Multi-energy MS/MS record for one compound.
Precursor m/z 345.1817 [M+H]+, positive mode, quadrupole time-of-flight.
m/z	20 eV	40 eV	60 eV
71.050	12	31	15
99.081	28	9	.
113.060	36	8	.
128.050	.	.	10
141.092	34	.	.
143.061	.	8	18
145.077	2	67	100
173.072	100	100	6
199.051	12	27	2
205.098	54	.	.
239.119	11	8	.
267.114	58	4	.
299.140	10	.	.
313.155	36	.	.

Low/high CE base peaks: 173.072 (C10H9N2O+) / 145.077 (C9H9N2+).
Label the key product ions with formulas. 313.155 C18H21N2O3+, 299.140 C17H19N2O3+, 267.114 C16H15N2O2+, 239.119 C15H15N2O+, 205.098 C11H13N2O2+, 199.051 C11H7N2O2+, 173.072 C10H9N2O+, 145.077 C9H9N2+. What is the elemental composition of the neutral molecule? C19H24N2O4. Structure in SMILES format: CCOC1CC(CC(=O)Nc2c(C(=O)OC)n(C)c3ccccc23)C1. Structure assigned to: methyl 3-[2-(3-ethoxycyclobutyl)acetamido]-1-methyl-1H-indole-2-carboxylate.
